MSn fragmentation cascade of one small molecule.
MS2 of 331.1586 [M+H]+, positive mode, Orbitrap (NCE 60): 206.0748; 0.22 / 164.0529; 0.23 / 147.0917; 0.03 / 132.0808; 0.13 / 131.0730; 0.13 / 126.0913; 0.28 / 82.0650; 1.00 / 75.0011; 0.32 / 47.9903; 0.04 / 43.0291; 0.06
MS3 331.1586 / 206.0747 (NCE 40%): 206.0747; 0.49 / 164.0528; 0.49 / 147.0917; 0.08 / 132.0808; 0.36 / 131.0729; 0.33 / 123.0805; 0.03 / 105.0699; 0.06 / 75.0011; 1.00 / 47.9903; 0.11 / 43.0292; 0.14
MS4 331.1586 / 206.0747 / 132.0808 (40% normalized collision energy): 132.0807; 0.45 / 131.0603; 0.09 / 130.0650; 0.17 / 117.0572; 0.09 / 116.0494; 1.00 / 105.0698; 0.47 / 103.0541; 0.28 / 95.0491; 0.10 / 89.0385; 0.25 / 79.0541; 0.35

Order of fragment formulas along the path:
C17H23N4OS+, minus C7H11NO gives C10H12N3S+
Formula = C17H22N4OS
Smiles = c1(C)cc(C)cc(-c2nnc(NC(=O)CCC3CCNC3)s2)c1
